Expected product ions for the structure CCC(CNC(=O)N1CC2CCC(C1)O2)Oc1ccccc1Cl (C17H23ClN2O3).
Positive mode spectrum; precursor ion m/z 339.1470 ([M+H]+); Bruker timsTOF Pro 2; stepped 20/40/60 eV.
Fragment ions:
                m/e  relative abundance
            77.0396                  21
            79.0550                  38
            82.0296                 286
            96.0815                 161
            98.0606                  23
           114.0920                 420
           140.0711                 999
           211.1447                 967
           339.1478                 439
